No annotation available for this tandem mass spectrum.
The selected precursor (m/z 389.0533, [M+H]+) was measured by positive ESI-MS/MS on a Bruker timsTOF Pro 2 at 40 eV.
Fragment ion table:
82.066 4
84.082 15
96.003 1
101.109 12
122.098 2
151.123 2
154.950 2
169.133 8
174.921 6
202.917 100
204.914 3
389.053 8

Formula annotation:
C15H21BrN2O3S
Functional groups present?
amide; primary amine; benzene ring; pyrrolidine; aryl bromide
Annotated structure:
CC(CS(=O)(=O)c1ccc(Br)cc1)C(=O)N1CCC(CN)C1
